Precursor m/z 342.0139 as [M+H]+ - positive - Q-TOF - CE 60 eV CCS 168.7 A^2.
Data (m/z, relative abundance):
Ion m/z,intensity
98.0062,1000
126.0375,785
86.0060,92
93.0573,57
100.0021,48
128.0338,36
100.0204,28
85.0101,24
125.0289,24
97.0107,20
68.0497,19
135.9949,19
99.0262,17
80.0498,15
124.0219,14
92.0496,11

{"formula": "C13H12ClN3O2S2", "name": "5-chloro-2-cyano-N-[1-(1,3-thiazol-2-yl)propyl]benzene-1-sulfonamide", "smiles": "CCC(NS(=O)(=O)c1cc(Cl)ccc1C#N)c1nccs1"}
